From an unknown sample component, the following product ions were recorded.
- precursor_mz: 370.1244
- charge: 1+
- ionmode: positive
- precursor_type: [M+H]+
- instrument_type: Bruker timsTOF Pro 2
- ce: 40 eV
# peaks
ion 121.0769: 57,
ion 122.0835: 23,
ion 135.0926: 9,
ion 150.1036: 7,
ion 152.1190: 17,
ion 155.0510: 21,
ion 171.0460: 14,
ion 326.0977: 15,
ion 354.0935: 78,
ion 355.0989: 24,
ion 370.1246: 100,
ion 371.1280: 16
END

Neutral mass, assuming [M+H]+: 370.1244 - 1.0073 = 369.1171 Da.
Filtering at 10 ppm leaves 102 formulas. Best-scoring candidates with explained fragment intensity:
C17H16FN7S -0.2 ppm, 94%
C15H19N3O8 -0.2 ppm, 94%
C11H15F4N7O3 -0.3 ppm, 94%
C16H20FN3O4S +3.4 ppm, 94%
C16H15N7O4 -3.9 ppm, 94%
Both C16H20FN3O4S and C15H19N3O8 annotate the same product ions, yet the formula is C16H20FN3O4S (+3.4 ppm, RDBE 8).
Top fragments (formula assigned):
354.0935 C15H17FN3O4S+, loss of CH4
326.0977 C14H17FN3O3S+, loss of C2H4O
155.0510 C8H8FO2+, loss of C8H13N3O2S
Match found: C16H20FN3O4S / COc1cc(F)c(S(=O)(=O)NCC2CCn3ccnc3C2)cc1OC
Chiral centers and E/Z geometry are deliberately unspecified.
